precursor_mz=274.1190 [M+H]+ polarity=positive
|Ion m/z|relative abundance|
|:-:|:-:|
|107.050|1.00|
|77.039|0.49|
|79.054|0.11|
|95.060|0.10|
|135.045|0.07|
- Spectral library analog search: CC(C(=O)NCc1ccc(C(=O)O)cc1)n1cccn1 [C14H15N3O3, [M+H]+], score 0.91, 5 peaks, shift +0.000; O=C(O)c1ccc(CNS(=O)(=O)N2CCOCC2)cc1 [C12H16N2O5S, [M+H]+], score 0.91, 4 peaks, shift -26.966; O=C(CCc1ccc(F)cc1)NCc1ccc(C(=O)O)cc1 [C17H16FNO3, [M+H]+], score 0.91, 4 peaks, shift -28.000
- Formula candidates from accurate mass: C14H15N3O3 (+1.4 ppm), C8H16N7O2P (+5.2 ppm), C13H20ClNO3 (-5.3 ppm), C14H18ClF2N (+7.8 ppm), C7H20FN5OS2 (+8.8 ppm); 24 CHNOPSFCl formulas within 10 ppm
- What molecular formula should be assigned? C14H15N3O3
- Determine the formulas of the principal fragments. 135.045 C8H7O2+, 107.050 C7H7O+, 95.060 C5H7N2+, 79.054 C6H7+, 77.039 C6H5+
- Which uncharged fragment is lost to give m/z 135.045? C6H9N3O
- Anyone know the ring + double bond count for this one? 9
- Resolved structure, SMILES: Cc1cnn(CC(=O)NCc2ccc(C(=O)O)cc2)c1
- Instrument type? Bruker timsTOF Pro 2
- CE: 60 eV
- CCS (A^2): 170.4
